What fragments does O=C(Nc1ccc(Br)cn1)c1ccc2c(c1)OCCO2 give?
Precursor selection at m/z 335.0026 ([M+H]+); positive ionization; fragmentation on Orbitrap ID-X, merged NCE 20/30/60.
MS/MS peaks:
strong (>30%): 163.0387 [C9H7O3+] 335.0022 [C14H12BrN2O3+]
medium (5-30%): 107.0123 [C6H3O2+] 153.0541 173.9547 316.9917 [C14H10BrN2O2+]
weak (<5%): 79.0538 [C6H7+]
